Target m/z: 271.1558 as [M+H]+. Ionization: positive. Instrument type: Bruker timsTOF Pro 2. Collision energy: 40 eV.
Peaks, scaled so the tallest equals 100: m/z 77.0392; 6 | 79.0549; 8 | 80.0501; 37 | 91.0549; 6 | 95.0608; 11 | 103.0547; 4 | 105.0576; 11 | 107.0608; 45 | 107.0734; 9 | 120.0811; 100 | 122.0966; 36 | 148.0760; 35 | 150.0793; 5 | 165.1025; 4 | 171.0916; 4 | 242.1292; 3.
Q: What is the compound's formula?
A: C15H18N4O
Q: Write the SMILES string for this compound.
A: CN(C)c1cccc(C(=O)N2CCc3nc[nH]c3C2)c1
Q: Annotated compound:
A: 3-{3H,4H,5H,6H,7H-imidazo[4,5-c]pyridine-5-carbonyl}-N,N-dimethylaniline
